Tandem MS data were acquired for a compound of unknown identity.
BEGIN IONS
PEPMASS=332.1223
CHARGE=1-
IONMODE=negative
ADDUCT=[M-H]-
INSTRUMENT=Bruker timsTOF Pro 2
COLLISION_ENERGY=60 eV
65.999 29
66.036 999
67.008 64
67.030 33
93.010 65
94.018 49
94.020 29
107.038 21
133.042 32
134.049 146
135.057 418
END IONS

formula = C17H17F2N3O2
smiles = CC(C)(NC(=O)c1cc(=O)[nH]c(C2CC2)n1)c1ccc(F)c(F)c1
